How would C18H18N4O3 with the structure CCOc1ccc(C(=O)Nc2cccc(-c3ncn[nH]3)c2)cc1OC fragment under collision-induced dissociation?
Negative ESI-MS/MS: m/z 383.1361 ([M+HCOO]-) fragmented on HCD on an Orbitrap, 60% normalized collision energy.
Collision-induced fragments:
strong (>30%): 105.022 108.022 109.030 158.060 185.047 293.069
medium (5-30%): 173.084 249.078 279.089 292.061 307.085 308.092
